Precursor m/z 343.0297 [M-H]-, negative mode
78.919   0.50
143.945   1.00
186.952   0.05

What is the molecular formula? C13H17BrN2O4
Q: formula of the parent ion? C13H16BrN2O4-
Substructure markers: 78.919 = bromide
Suggested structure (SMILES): CCn1cc(Br)cc1C(=O)N1CCC(OC)(C(=O)O)C1
MS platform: Bruker timsTOF Pro 2
Collision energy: 60 eV
Collision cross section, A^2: 171.5
